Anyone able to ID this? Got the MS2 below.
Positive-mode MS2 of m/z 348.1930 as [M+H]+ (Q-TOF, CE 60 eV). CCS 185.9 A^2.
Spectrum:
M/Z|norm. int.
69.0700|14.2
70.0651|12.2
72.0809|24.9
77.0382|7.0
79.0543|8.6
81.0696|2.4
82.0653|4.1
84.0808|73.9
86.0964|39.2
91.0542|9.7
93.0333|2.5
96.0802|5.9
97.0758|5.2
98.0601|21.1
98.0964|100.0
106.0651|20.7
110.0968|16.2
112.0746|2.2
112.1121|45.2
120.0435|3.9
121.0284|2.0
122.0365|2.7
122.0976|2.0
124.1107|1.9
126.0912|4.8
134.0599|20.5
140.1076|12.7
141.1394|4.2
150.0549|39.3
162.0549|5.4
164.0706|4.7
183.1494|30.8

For [M+H]+ the neutral molecule weighs 348.1930 - 1.0073 = 347.1857.
At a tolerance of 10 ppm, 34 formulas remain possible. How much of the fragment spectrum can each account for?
C18H25N3O4 +3.5 ppm, 99%
C16H22FN7O -3.6 ppm, 99%
C12H26N7O3P +6.5 ppm, 99%
C13H23F2N7O2 -6.9 ppm, 99%
C11H22FN9O3 +7.9 ppm, 99%
Parsimony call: C18H25N3O4 (+3.5 ppm, RDBE 8) beats C16H22FN7O, which covers the fragments equally but needs more heteroatom kinds.
Observed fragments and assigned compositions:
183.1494 C10H19N2O+, loss of C8H7NO3
150.0549 C8H8NO2+, loss of C10H18N2O2
140.1076 C8H14NO+, loss of C10H12N2O3
134.0599 C8H8NO+, loss of C10H18N2O3
106.0651 C7H8N+, loss of C11H18N2O4
Substructures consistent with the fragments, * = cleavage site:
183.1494 *C(C)N1CCCCCNC(=O)CC1
The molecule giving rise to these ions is CC(C(=O)Nc1ccc2c(c1)OCO2)N1CCCCCNC(=O)CC1 (C18H25N3O4).
